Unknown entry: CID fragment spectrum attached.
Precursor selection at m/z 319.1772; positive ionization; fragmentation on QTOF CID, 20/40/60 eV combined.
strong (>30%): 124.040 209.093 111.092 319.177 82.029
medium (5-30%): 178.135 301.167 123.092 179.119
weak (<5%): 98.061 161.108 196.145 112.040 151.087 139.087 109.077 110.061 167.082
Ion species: [M+H]+. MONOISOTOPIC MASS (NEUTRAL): 318.1692. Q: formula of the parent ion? C16H23N4O3+. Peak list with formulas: 209.093 C10H13N2O3+; 178.135 C10H16N3+; 124.040 C6H6NO2+; 111.092 C6H11N2+; 82.029 C4H4NO+. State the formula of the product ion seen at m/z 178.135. C10H16N3+. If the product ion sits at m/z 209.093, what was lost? C6H10N2. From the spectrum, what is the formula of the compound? C16H22N4O3. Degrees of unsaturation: 8. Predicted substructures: amide; pyrazole. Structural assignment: Cc1noc(C)c1C(=O)NC1CCOC1c1c(C)nn(C)c1C.
